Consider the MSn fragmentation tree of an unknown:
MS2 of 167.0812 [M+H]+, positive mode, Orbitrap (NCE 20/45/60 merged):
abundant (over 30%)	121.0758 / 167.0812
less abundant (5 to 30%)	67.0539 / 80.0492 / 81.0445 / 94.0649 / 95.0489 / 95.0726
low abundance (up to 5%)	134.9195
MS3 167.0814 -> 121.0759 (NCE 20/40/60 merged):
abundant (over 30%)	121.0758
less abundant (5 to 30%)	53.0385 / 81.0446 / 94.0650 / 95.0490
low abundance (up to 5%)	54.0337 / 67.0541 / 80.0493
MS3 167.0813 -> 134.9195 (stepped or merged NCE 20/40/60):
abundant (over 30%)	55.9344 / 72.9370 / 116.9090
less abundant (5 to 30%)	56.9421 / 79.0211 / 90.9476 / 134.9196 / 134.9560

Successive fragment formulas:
C8H11N2O2+ -(CH2O2)-> C7H9N2+
Question: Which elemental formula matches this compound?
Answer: C8H10N2O2
Question: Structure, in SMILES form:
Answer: C1(C(=O)O)CCCc2[nH]ncc21
